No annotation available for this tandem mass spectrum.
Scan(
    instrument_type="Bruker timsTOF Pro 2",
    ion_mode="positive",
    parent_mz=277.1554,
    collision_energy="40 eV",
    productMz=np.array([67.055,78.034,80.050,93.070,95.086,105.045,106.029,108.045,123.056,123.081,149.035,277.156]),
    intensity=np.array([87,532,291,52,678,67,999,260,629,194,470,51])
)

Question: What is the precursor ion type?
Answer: [M+H]+
Question: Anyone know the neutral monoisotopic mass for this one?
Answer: 276.1474
Question: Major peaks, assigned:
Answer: 123.056 C6H7N2O+, 106.029 C6H4NO+, 95.086 C7H11+
Question: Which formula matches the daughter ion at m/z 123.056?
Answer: C6H7N2O+
Question: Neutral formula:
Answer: C15H20N2O3
Question: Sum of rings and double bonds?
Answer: 7
Question: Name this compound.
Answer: methyl 2-(pyridine-3-amido)cycloheptane-1-carboxylate
Question: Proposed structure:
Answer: COC(=O)C1CCCCCC1NC(=O)c1cccnc1
